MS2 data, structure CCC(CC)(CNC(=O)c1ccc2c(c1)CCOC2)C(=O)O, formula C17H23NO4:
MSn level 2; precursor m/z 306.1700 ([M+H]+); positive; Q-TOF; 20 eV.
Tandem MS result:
161.0604 100 C10H9O2+
190.0866 3 C11H12NO2+
260.1653 79 C16H22NO2+
288.1599 74 C17H22NO3+
306.1707 6 C17H24NO4+
Ion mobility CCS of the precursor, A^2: 175.8
